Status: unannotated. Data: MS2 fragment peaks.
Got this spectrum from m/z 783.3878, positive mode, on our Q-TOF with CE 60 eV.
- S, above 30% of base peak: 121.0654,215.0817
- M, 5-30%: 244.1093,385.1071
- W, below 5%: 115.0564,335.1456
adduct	[2M+H]+
neutral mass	391.1896
precursor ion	C46H51N6O6+
fragments	244.1093 C13H14N3O2+; 215.0817 C12H11N2O2+; 121.0654 C8H9O+
diagnostic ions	121.0654 = methoxybenzyl
formula	C23H25N3O3
rdbe	13
groups	amide, methoxy, benzene ring, pyrazole
smiles	COc1ccc(Cn2cc(C(=O)NCC3CCOC3c3ccccc3)cn2)cc1
